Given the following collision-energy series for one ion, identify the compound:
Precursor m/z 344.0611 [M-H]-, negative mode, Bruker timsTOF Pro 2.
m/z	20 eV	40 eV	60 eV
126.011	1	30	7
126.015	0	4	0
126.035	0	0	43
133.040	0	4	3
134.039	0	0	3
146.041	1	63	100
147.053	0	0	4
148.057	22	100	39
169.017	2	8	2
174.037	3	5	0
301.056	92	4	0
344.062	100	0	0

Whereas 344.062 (C17H12ClFN3O2-) is the most intense fragment under gentle conditions, 146.041 (C9H5FN-) prevails under harsh ones.
Fragments: 301.056 C16H11ClFN2O-; 148.057 C9H7FN-; 146.041 C9H5FN-; 126.035 C9H4N-; 126.011 C6H5ClN-
Formula: C17H13ClFN3O2
Smiles: NC(=O)c1cc(NC(=O)Cc2c[nH]c3cc(F)ccc23)ccc1Cl
Name: 2-chloro-5-[2-(6-fluoro-1H-indol-3-yl)acetamido]benzamide
